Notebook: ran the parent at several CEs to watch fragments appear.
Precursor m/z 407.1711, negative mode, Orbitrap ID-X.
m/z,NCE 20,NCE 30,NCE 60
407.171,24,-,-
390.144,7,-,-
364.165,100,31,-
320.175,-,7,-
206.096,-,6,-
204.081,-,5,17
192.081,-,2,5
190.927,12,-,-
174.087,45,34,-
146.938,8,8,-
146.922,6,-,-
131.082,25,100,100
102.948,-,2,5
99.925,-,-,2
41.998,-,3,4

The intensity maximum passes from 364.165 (C21H22N3O3-) at low energy to 131.082 (C5H11N2O2-) at high energy.
ADDUCT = [M-H]-
FRAGMENTS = 364.165 C21H22N3O3-; 174.087 C6H12N3O3-; 131.082 C5H11N2O2-
FORMULA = C22H24N4O4
SMILES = C(=O)(O)C(CCCNC(N)=O)NC(=O)Cn1c(-c2ccccc2)cc2ccccc21
NAME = EiM08-07336
